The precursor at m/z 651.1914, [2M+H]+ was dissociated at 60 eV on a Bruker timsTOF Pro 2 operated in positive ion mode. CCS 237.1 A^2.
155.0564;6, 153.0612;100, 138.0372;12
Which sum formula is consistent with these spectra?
C14H19N3O2S2
Exercise: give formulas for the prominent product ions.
138.0372 C7H8NS+
SMILES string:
CSc1ccc(N(C)S(=O)(=O)c2cn(C(C)C)cn2)cc1
Exam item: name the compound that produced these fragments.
N-methyl-N-[4-(methylsulfanyl)phenyl]-1-(propan-2-yl)-1H-imidazole-4-sulfonamide
